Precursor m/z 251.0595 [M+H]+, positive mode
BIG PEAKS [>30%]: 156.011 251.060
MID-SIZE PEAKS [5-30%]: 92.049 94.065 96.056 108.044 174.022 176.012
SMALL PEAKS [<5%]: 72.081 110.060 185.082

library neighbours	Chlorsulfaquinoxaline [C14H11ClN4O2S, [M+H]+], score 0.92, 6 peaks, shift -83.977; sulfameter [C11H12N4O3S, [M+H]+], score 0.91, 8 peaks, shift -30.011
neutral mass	250.0524
formula	C10H10N4O2S
fragments	156.011 C6H6NO2S+, 96.056 C4H6N3+, 94.065 C6H8N+, 92.049 C6H6N+
class	Benzenesulfonamides
name	sulfadiazine
smiles	Nc1ccc(S(=O)(=O)Nc2ncccn2)cc1
instrument	Orbitrap ID-X
collision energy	20% (normalized)
